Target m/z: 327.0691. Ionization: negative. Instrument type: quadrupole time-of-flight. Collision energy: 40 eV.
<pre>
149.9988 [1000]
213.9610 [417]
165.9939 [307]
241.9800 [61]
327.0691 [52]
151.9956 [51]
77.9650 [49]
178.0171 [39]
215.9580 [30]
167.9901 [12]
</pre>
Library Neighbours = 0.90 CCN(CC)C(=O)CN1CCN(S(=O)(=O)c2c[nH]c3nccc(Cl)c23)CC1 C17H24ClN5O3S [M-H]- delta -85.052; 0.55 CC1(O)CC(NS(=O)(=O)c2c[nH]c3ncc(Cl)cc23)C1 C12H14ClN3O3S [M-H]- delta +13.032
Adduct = [M-H]-
Neutral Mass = 328.0761
Formula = C13H17ClN4O2S
Fragments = 241.9800 C8H5ClN3O2S-, 213.9610 C7H3ClN2O2S-, 149.9988 C7H3ClN2-
Rdbe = 7
Groups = tertiary amine; sulfonamide; pyridine; aryl chloride
Smiles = C(C1CN(S(=O)(=O)c2c[nH]c3ncc(Cl)cc23)C1)N(C)C
